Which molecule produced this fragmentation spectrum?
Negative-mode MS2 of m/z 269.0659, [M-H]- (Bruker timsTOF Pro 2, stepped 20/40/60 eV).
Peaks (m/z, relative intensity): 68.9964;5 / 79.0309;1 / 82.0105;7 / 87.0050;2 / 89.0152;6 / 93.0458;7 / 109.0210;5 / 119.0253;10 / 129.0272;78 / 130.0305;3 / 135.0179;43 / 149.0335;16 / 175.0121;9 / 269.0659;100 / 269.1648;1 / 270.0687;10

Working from [M-H]-: M = 269.0659 + 1.0073 = 270.0732 Da.
Within 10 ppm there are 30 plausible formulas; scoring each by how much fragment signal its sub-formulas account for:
C11H9F3N4O +1.2 ppm, 85%
C8H10F4N4O2 -3.0 ppm, 75%
C9H14F3N2O2P -4.9 ppm, 79%
C10H14ClF3N2O -5.6 ppm, 72%
C7H16FN4O2PS +6.0 ppm, 53%
Selected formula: C11H9F3N4O (error +1.2 ppm, RDBE 8).
My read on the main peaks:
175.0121 C6H2F3N2O-, loss of C5H6N2
149.0335 C5H4F3N2-, loss of C6H4N2O
135.0179 C4H2F3N2-, loss of C7H6N2O
129.0272 C5H3F2N2-, loss of C6H5FN2O
119.0253 C6H3N2O-, loss of C5H5F3N2
Structural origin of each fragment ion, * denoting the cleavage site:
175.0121 *C(=O)Cn1ccc(C(F)(F)F)n1
149.0335 *Cn1ccc(C(F)(F)F)n1
135.0179 *n1ccc(C(F)(F)F)n1
119.0253 *C(=O)Nc1cccnc1
Verdict: N-(pyridin-3-yl)-2-[3-(trifluoromethyl)-1H-pyrazol-1-yl]acetamide, formula C11H9F3N4O, SMILES O=C(Cn1ccc(C(F)(F)F)n1)Nc1cccnc1.
